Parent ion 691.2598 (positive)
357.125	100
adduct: [2M+Na]+
neutral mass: 334.1351
formula: C17H22N2O3S
precursor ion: C34H44N4NaO6S2+
instrument: Bruker timsTOF Pro 2
collision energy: 40 eV
ccs: 244.7
